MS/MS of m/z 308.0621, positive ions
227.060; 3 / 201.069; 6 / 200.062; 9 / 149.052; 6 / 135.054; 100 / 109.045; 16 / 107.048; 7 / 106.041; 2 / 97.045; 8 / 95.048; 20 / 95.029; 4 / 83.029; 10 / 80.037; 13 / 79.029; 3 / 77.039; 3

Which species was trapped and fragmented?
[M+H]+
What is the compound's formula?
C12H10FN5O2S
Exercise: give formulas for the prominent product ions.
109.045 C7H6F+, 97.045 C6H6F+, 95.029 C6H4F+, 77.039 C6H5+
Ring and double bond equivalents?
10
Which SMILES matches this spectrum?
n1cccn2nc(NS(=O)(=O)c3ccc(C)c(F)c3)nc12
MS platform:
Bruker timsTOF Pro 2
Collision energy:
60 eV
Collision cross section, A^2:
165.3
